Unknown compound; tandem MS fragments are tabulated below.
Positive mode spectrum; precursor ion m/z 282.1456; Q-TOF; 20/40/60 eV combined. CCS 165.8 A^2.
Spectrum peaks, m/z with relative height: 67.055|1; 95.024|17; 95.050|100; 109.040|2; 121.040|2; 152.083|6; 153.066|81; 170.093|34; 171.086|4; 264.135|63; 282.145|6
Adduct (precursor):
[M+H]+
MONOISOTOPIC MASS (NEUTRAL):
281.1376
Fragment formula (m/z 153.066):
C7H9N2O2+
What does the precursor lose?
H2O (water) to 264.135
Anyone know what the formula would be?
C13H19N3O4
Canonical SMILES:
COCCn1ccc(C(=O)NC2CCCC2C(=O)O)n1
Proposed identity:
rac-(1R,2S)-2-[1-(2-methoxyethyl)-1H-pyrazole-3-amido]cyclopentane-1-carboxylic acid
